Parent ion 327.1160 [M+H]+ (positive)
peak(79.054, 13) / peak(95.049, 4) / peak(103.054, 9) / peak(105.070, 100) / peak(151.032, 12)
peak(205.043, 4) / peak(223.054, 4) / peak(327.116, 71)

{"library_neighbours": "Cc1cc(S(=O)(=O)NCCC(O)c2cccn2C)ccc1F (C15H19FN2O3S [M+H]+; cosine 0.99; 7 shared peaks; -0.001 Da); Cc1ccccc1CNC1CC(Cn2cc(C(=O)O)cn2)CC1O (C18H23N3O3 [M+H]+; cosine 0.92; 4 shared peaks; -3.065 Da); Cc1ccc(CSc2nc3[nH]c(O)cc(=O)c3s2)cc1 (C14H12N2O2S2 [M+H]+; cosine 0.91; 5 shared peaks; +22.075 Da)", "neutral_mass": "326.1089", "formula": "C18H18N2O2S", "fragments": "223.054 C10H11N2O2S+; 151.032 C7H7N2S+; 105.070 C8H9+; 103.054 C8H7+; 79.054 C6H7+", "name": "3-(2-[(2-Phenylethyl)thio]-1H-benzimidazol-1-yl)propanoic acid", "smiles": "O=C(O)CCn1c(SCCc2ccccc2)nc2ccccc21", "instrument": "Orbitrap ID-X", "collision_energy": "merged NCE 20/30/45/60"}
